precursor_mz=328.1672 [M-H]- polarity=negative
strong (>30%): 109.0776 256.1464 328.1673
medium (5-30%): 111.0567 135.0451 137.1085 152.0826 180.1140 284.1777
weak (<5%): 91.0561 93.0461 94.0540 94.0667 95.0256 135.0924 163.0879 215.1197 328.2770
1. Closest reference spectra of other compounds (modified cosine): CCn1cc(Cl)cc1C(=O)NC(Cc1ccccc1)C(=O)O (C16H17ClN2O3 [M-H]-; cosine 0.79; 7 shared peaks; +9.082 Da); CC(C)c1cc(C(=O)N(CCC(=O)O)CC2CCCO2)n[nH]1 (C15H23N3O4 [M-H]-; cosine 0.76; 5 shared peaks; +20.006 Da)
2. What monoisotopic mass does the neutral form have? 329.1739
3. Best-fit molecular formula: C18H23N3O3
4. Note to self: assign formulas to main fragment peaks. 284.1777 C17H22N3O-, 256.1464 C15H18N3O-, 109.0776 C6H9N2-
5. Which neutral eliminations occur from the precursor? CO2 (carbon dioxide) to 284.1777
6. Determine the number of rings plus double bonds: 9
7. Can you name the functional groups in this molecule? carboxylic acid; amide; benzene ring; pyrazole
8. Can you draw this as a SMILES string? CCn1cc(C(=O)NCCc2ccc(C(=O)O)cc2)c(C(C)C)n1
9. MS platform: Bruker timsTOF Pro 2
10. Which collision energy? 20/40/60 eV combined
11. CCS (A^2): 184.2
